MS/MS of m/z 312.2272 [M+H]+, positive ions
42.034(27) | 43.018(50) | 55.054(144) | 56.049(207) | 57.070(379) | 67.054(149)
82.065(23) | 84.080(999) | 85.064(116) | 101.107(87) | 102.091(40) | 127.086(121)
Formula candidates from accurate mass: C14H31F2N3S (-2.4 ppm), C16H32ClF2N (+2.5 ppm), C16H29N3O3 (-3.1 ppm); 7 CHNOPSFCl formulas within 5 ppm. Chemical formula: C16H29N3O3. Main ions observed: 127.086 C6H11N2O+, 101.107 C5H13N2+, 85.064 C5H9O+, 84.080 C5H10N+, 67.054 C5H7+, 57.070 C4H9+, 56.049 C3H6N+, 55.054 C4H7+. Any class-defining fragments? 84.080 = tetrahydropyridinium (piperidine type), 57.070 = butyl cation. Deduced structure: CC(C)CC(=O)N1CCC(NC(=O)NC2CCOCC2)CC1. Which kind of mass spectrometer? Orbitrap ID-X. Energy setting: NCE 60%.
